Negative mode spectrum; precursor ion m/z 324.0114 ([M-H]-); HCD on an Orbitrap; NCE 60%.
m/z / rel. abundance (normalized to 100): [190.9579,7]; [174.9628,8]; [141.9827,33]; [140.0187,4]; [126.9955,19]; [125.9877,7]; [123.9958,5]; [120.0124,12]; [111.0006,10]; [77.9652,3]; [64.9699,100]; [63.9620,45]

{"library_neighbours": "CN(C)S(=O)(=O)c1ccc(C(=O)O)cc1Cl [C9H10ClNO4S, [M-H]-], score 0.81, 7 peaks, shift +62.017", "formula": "C11H13ClFNO5S", "smiles": "COc1c(C(=O)O)cc(Cl)cc1S(=O)(=O)NCCCF", "name": "5-chloro-3-[(3-fluoropropyl)sulfamoyl]-2-methoxybenzoic acid"}
